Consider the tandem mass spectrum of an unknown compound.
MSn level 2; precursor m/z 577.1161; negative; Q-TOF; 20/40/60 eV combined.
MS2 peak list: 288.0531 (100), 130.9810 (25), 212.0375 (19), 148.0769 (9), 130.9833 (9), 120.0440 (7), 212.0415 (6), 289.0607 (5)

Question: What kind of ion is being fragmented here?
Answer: [2M-H]-
Question: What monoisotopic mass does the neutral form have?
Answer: 289.0620
Question: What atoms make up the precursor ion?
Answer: C22H29N2O12S2-
Question: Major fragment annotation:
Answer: 212.0375 C9H10NO3S-; 130.9810 C4H3O3S-; 120.0440 C7H6NO-
Question: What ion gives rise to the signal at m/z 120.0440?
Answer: C7H6NO-
Question: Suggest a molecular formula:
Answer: C11H15NO6S
Question: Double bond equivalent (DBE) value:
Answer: 5
Question: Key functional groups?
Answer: carboxylic acid; methoxy; sulfonamide; pyrrolidine; furan
Question: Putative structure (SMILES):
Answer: COCC1(C(=O)O)CCCN1S(=O)(=O)c1ccco1
